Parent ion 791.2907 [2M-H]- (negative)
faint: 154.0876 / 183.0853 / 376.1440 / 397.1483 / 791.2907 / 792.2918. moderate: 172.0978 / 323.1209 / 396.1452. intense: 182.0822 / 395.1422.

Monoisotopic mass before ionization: 396.1497. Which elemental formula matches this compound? C19H22F2N2O5. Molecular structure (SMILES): O=C(O)CCN(C(=O)C1CC(=O)N(c2cc(F)cc(F)c2)C1)C1CCOCC1. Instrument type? Bruker timsTOF Pro 2. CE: stepped 20/40/60 eV. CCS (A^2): 267.3.
